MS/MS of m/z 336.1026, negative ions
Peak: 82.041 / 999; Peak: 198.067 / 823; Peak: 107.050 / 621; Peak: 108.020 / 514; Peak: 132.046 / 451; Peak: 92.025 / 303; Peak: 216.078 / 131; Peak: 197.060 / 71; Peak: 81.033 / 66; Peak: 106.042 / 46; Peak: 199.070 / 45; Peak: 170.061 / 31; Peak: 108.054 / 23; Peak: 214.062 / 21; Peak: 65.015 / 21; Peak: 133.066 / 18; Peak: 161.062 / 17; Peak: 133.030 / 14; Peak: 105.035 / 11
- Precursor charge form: [M-H]-
- From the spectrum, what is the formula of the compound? C15H19N3O4S
- Identify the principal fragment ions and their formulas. 198.067 C11H8N3O-; 132.046 C8H6NO-; 108.020 C4H2N3O-; 107.050 C7H7O-; 82.041 C3H4N3-
- SMILES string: CCS(=O)(=O)CCn1ccc(NC(=O)c2ccc(C)cc2O)n1
- MS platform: Bruker timsTOF Pro 2
- Collision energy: 60 eV
- Collision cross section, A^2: 182.2
